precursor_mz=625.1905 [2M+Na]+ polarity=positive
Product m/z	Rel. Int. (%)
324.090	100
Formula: C13H20ClN3OS
Instrument: Bruker timsTOF Pro 2
Collision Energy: 20 eV
Ccs: 257.2
